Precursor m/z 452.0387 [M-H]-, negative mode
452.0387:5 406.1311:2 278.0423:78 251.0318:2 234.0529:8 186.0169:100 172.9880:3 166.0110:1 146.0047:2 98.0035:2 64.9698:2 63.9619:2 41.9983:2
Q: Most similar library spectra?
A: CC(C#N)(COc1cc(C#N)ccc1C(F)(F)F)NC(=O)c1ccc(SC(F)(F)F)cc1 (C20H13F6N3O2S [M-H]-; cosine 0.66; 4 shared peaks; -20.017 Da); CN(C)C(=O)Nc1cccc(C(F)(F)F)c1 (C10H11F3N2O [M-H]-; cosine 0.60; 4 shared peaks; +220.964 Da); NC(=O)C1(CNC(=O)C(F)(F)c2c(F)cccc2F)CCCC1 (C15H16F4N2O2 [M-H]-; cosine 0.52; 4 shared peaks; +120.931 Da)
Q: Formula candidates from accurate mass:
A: C17H11F4N7S2 (+1.4 ppm), C18H13F6NO4S (-2.1 ppm), C12H17F5N5O2PS2 (-4.8 ppm); 175 CHNOPSFCl formulas within 5 ppm
Q: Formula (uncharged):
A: C18H13F6NO4S
Q: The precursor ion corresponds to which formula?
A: C18H12F6NO4S-
Q: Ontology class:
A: Diphenylethers
Q: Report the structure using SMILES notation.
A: O(c1cccc(OS(=O)(=O)CCCC(F)(F)F)c1)c1cccc(C(F)(F)F)c1C#N
Q: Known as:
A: BAY 59-3074
Q: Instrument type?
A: Orbitrap ID-X, MSn scans merged into one pseudo-MS2
Q: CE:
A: stepped or merged NCE 20/30/40/60
